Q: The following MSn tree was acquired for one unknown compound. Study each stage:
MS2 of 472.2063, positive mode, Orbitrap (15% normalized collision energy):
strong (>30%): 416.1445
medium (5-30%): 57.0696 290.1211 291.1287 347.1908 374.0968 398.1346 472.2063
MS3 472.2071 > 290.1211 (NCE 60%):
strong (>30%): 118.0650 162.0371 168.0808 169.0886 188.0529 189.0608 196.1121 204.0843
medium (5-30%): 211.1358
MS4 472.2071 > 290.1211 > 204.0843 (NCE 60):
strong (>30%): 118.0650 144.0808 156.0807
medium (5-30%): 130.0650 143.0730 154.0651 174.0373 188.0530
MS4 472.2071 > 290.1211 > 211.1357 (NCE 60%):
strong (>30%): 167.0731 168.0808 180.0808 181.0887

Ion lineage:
C27H35ClNO2S+ -(C11H15Cl)-> C16H20NO2S+ -(CH3O2S)-> C15H17N+
- PRECURSOR_TYPE: [M+H]+
- Best-fit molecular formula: C27H34ClNO2S
- What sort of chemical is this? Organoheterocyclic compounds > Indoles and derivatives > N-alkylindoles
- Give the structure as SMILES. CC(C)c1ccc2c(c1)c(SC(C)(C)C)c(CC(C)(C)C(=O)O)n2Cc1ccc(Cl)cc1
